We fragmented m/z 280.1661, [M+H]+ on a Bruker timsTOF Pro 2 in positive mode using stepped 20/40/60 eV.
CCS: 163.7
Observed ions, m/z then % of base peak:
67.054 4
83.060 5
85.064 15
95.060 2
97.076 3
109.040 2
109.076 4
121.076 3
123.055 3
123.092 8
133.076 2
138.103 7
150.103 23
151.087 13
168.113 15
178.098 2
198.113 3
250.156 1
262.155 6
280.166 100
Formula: C14H21N3O3
Name: 5-methyl-N-[(2S,3S)-2-(1-methyl-1H-imidazol-2-yl)oxolan-3-yl]oxolane-2-carboxamide
Smiles: CC1CCC(C(=O)NC2CCOC2c2nccn2C)O1
